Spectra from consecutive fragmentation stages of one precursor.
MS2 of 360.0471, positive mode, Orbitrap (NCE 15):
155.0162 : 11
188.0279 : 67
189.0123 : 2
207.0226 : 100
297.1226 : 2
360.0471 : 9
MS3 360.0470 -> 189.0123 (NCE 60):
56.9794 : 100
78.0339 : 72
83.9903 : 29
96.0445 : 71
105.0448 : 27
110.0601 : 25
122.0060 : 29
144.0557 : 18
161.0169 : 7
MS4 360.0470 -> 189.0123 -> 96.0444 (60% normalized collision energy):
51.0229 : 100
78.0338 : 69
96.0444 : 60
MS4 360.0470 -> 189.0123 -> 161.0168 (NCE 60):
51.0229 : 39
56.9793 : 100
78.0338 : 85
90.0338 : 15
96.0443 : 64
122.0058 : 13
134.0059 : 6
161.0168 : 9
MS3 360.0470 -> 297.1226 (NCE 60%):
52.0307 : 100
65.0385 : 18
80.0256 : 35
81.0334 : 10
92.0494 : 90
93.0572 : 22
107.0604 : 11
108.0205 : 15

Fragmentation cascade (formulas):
C16H14N3O3S2+ -(C7H9NO2S)-> C9H5N2OS+ -(CO)-> C8H5N2S+
Q: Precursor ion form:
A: [M+H]+
Q: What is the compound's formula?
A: C16H13N3O3S2
Q: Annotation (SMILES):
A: Cc1ccc(S(=O)(=O)NC(=O)c2csc(-c3ccccn3)n2)cc1
